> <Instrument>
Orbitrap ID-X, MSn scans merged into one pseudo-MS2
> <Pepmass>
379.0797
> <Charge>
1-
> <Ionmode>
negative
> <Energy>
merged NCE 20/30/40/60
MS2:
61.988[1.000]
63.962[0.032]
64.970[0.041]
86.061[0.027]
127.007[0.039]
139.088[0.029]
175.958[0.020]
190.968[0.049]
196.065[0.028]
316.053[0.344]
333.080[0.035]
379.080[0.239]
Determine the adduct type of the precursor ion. [M+Cl]-. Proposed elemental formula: C16H19ClF2N2O2. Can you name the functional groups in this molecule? urea; benzene ring; aryl chloride. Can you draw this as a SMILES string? O=C(NC1CCC(F)(F)CC1)NC1CCOc2c(Cl)cccc21.
